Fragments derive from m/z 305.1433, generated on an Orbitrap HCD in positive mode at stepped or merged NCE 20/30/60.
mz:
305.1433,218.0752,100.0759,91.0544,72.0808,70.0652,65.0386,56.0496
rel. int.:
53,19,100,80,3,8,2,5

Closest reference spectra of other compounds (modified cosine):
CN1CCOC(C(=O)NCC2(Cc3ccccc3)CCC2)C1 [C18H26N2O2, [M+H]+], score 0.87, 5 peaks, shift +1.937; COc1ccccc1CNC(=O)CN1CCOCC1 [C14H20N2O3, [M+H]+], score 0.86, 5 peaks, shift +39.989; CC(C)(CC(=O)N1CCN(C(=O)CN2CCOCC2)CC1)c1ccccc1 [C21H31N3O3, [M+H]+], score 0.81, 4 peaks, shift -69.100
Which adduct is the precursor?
[M+H]+
Exact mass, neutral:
304.1358
Which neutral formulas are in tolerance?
C16H26Cl2O (-0.2 ppm), C9H19F3N4O4 (+0.6 ppm), C15H20N4OS (+0.8 ppm), C12H18F2N4O3 (+4.4 ppm), C13H25N2O2PS (-4.6 ppm); 15 CHNOPSFCl formulas within 5 ppm
Formula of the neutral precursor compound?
C15H20N4OS
Assign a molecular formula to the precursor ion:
C15H21N4OS+
Give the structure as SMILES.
Cn1c(CN2CCOCC2)nnc1SCc1ccccc1
Identity:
4-(5-Benzylsulfanyl-4-methyl-4H-[1,2,4]triazol-3-ylmethyl)-morpholine
